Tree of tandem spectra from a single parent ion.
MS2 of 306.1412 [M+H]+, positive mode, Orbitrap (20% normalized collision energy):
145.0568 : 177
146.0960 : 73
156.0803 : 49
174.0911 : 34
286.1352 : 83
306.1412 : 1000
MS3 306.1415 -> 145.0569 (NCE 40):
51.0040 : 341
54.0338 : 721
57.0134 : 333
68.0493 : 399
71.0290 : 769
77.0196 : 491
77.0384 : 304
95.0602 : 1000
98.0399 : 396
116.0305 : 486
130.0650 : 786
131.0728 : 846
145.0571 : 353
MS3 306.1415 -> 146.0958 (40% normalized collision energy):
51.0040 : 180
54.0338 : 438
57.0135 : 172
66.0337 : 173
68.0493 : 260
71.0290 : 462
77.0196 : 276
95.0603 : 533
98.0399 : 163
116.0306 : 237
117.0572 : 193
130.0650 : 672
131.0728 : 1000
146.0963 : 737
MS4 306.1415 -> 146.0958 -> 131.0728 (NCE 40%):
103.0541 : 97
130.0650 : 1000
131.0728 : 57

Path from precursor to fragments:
C16H18F2N3O+ -(C10H11NO)-> C6H7F2N2+
C16H18F2N3O+ -(C6H6F2N2O)-> C10H12N+ -(CH3)-> C9H9N+
formula	C16H17F2N3O
smiles	Cc1cc(C(F)F)nn1CC(=O)N1c2ccccc2CC1C
